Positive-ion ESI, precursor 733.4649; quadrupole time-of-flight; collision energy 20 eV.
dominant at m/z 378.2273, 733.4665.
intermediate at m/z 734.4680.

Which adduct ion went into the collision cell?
[2M+Na]+
Identify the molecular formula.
C20H29N5O
What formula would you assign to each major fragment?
378.2273 C20H29N5NaO+
Q: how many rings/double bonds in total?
9
